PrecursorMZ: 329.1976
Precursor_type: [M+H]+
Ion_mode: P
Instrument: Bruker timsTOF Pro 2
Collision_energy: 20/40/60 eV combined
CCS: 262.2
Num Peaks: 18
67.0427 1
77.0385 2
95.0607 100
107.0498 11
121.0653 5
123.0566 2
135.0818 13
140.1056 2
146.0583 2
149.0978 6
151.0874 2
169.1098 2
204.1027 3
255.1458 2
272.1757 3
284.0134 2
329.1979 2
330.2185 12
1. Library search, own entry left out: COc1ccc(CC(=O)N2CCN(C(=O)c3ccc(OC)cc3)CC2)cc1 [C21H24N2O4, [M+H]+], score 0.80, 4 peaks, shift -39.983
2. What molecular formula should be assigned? C18H24N4O2
3. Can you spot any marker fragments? 77.0385 = phenyl
4. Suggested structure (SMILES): CCOc1ccc(C2CC2NC(=O)N(C)Cc2cnn(C)c2)cc1
